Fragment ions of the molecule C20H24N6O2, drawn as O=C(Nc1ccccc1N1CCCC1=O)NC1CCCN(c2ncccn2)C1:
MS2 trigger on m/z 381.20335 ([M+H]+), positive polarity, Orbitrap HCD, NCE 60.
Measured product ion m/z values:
177.10207, 64% <C10H13N2O+>; 162.10223, 61% <C9H12N3+>; 159.09132, 100% <C10H11N2+>; 147.05496, 17% <C8H7N2O+>; 134.07093, 33% <C7H8N3+>; 108.05522, 16% <C5H6N3+>; 69.03315, 17% <C4H5O+>; 55.05399, 8% <C4H7+>
